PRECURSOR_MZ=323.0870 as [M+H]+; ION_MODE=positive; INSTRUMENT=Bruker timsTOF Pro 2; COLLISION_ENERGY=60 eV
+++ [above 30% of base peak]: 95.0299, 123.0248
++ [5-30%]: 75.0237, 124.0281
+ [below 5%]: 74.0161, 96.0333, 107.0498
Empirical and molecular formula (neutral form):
C15H15FN2O3S
Structural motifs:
amide, sulfonamide, benzene ring, aryl fluoride
What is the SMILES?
CS(=O)(=O)NCc1ccc(NC(=O)c2ccccc2F)cc1
